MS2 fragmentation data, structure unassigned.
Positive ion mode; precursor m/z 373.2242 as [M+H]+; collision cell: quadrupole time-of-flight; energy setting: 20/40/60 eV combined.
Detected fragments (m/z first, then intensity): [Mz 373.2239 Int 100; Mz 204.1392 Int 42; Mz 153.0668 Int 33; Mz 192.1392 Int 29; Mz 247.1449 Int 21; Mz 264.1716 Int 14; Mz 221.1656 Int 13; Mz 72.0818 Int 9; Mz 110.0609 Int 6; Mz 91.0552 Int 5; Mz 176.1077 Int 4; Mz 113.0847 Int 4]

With [M+H]+ as the ion type, we get M = 373.2242 - 1.0073 = 372.2169.
Formula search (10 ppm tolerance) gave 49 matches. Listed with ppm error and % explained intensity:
C13H28N10OS +0.3 ppm, 100%
C20H28N4O3 +2.1 ppm, 100%
C15H29ClN8O +4.4 ppm, 100%
C14H29N8O2P +4.9 ppm, 100%
C13H25FN10O2 +6.2 ppm, 100%
Parsimony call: C20H28N4O3 (+2.1 ppm, RDBE 9) beats C13H28N10OS, which covers the fragments equally but needs more heteroatom kinds.
Explained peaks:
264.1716 C14H22N3O2+, loss of C6H7NO
247.1449 C14H19N2O2+, loss of C6H10N2O
221.1656 C13H21N2O+, loss of C7H8N2O2
204.1392 C13H18NO+, loss of C7H11N3O2
192.1392 C12H18NO+, loss of C8H11N3O2
153.0668 C7H9N2O2+, loss of C13H20N2O
110.0609 C6H8NO+, loss of C14H21N3O2
91.0552 C7H7+, loss of C13H22N4O3; benzyl/tropylium
72.0818 C4H10N+, loss of C16H19N3O3
Fragment-to-structure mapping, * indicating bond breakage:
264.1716 *NC(=O)NCC1OCCN(CC)C1c1ccccc1
247.1449 *C(=O)NCC1OCCN(CC)C1c1ccccc1
221.1656 *NCC1OCCN(CC)C1c1ccccc1
204.1392 *CC1OCCN(CC)C1c1ccccc1
So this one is rac-3-[(3,5-dimethyl-1,2-oxazol-4-yl)methyl]-1-{[(2R,3R)-4-ethyl-3-phenylmorpholin-2-yl]methyl}urea, C20H28N4O3, with SMILES CCN1CCOC(CNC(=O)NCc2c(C)noc2C)C1c1ccccc1.
